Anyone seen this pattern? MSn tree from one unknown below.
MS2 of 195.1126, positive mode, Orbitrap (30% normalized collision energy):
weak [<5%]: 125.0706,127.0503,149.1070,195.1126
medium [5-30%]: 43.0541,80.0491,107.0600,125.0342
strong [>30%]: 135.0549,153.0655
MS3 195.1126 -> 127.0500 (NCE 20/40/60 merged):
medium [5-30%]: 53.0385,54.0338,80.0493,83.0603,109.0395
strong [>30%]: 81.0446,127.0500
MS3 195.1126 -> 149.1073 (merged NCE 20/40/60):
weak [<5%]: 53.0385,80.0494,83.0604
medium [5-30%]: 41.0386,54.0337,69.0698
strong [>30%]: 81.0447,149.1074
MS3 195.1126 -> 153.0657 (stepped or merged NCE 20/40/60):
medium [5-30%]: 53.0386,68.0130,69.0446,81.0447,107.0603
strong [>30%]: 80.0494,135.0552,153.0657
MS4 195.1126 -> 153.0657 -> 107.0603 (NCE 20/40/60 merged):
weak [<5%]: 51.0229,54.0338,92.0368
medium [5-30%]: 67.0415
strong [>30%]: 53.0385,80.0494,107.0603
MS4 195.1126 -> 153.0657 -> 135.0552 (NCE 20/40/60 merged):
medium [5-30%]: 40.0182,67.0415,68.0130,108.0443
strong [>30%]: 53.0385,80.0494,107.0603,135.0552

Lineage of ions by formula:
C10H15N2O2+ -(CH2O2)-> C9H13N2+
C10H15N2O2+ -(C3H6)-> C7H9N2O2+ -(CH2O2)-> C6H7N2+
C10H15N2O2+ -(C3H6)-> C7H9N2O2+ -(H2O)-> C7H7N2O+
What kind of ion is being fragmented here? [M+H]+
So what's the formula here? C10H14N2O2
Enter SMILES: CC(C)n1ncc(C(=O)O)c1C1CC1
